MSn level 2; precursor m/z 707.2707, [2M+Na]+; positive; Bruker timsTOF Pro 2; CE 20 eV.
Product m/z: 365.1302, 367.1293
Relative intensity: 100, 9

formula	C19H22N2O2S
precursor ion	C38H44N4NaO4S2+
